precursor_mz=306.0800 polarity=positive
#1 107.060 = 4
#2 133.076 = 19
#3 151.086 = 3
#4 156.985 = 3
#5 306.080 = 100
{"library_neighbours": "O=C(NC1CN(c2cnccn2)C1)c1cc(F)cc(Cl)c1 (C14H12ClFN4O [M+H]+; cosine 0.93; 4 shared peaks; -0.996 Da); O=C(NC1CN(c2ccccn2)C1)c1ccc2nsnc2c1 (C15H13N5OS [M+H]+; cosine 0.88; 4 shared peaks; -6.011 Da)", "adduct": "[M+H]+", "formula": "C15H13ClFN3O", "fragments": "156.985 C7H3ClFO+; 133.076 C8H9N2+; 107.060 C6H7N2+", "smiles": "O=C(NC1CN(c2ccccn2)C1)c1ccc(F)cc1Cl", "name": "2-chloro-4-fluoro-N-[1-(pyridin-2-yl)azetidin-3-yl]benzamide", "instrument": "Orbitrap ID-X", "collision_energy": "NCE 20%"}
